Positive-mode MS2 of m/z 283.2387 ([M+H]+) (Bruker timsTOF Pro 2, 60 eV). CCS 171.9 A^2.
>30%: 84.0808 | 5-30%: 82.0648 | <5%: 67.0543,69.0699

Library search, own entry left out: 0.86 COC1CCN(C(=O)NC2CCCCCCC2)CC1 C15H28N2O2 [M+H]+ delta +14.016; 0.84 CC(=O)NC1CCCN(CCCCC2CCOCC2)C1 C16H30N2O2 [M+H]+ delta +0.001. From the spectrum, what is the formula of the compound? C16H30N2O2. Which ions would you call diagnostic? 84.0808 = tetrahydropyridinium (piperidine type). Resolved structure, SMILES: CCOC1CCCN(C(=O)NCC2CCCC(C)C2)C1.
